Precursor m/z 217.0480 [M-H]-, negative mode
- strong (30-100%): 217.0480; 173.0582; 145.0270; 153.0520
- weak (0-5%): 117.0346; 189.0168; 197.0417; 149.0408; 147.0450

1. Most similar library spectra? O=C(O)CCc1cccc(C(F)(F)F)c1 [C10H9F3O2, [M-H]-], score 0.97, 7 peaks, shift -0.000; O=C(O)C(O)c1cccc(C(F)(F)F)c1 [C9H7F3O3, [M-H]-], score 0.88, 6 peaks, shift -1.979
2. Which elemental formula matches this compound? C10H9F3O2
3. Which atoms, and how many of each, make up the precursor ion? C10H8F3O2-
4. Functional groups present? carboxylic acid, benzene ring, trifluoromethyl
5. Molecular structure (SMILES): O=C(O)CCc1ccc(C(F)(F)F)cc1
6. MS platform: Orbitrap ID-X
7. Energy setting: NCE 20
